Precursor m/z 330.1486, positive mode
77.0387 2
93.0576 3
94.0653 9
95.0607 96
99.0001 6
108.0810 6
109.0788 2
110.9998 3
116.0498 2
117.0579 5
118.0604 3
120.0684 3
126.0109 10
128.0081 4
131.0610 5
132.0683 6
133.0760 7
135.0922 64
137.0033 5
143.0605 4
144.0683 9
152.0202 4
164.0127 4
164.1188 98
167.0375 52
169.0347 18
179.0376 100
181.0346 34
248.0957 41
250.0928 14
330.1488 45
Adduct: [M+H]+
Neutral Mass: 329.1407
Formula: C17H20ClN5
Fragments: 248.0957 C13H15ClN3+, 179.0376 C9H8ClN2+, 167.0375 C8H8ClN2+, 164.1188 C9H14N3+, 144.0683 C9H8N2+, 135.0922 C8H11N2+, 95.0607 C5H7N2+, 94.0653 C6H8N+
Groups: tertiary amine, benzene ring, pyrrolidine, imidazole, pyrazole, aryl chloride
Smiles: Cn1cc(C2CCCN2Cc2nc3cc(Cl)ccc3n2C)cn1
Instrument: Bruker timsTOF Pro 2
Collision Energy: stepped 20/40/60 eV
Ccs: 174.5
